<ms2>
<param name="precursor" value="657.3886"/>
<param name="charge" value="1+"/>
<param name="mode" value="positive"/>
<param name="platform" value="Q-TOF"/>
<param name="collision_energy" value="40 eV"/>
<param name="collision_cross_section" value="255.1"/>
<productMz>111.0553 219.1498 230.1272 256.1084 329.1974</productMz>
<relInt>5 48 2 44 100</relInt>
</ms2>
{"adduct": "[2M+H]+", "formula": "C18H24N4O2", "precursor_ion": "C36H49N8O4+", "smiles": "CCC(C)NC(=O)c1ccc(NCc2nnc(C3CC3)o2)c(C)c1", "name": "N-(butan-2-yl)-4-{[(5-cyclopropyl-1,3,4-oxadiazol-2-yl)methyl]amino}-3-methylbenzamide"}
